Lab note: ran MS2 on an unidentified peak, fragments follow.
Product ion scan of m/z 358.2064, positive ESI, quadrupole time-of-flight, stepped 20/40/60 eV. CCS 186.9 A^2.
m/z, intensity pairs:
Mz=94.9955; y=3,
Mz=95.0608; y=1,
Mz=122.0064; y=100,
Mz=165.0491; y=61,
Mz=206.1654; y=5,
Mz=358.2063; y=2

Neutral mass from [M+H]+: 358.2064 - 1.0073 = 357.1991 Da.
We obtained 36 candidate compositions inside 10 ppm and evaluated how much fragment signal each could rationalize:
C19H27N5S +1.1 ppm, 100%
C16H28FN5OS -2.1 ppm, 100%
C18H32ClN3S -4.0 ppm, 100%
C16H25F2N5O2 +4.2 ppm, 100%
C16H31N5S2 -8.3 ppm, 100%
The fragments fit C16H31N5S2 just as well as C19H27N5S, but the true formula is C19H27N5S (+1.1 ppm, RDBE 9).
Fragments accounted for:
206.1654 C12H20N3+, loss of C7H8N2S
165.0491 C8H9N2S+, loss of C11H19N3
122.0064 C6H4NS+, loss of C13H24N4
94.9955 C5H3S+, loss of C14H25N5
Product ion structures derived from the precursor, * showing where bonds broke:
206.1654 *CC1CCCN(CC)C1c1cnn(C)c1
165.0491 *CN(C)Cc1ccc(C#N)s1
122.0064 *Cc1ccc(C#N)s1
94.9955 *Cc1ccc(*)s1
Result: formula C19H27N5S, SMILES CCN1CCCC(CN(C)Cc2ccc(C#N)s2)C1c1cnn(C)c1
